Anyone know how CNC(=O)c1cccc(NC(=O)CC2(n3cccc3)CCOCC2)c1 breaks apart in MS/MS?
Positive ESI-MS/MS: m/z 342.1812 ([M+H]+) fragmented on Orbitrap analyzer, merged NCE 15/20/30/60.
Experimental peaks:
m/z (Th)  rel. int.
68.049  28
81.070  66
120.044  29
120.080  32
146.023  29
150.091  47
151.086  100
192.102  30
245.129  46
257.129  50
275.139  86
342.181  45
